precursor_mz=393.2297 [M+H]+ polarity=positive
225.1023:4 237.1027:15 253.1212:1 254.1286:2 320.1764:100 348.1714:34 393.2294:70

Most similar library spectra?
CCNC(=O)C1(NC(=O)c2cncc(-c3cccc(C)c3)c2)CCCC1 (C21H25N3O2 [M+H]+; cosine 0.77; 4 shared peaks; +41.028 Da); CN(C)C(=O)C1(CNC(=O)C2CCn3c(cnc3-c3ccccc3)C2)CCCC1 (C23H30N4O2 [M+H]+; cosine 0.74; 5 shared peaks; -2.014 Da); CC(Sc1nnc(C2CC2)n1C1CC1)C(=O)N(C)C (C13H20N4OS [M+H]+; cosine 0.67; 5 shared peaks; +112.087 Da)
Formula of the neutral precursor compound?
C23H28N4O2
Enter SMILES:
CCNC(=O)C1(NCc2nc3ccccc3n2-c2ccc(OC)cc2)CCCC1
MS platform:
Bruker timsTOF Pro 2
Collision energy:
20 eV
Collision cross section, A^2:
202.4
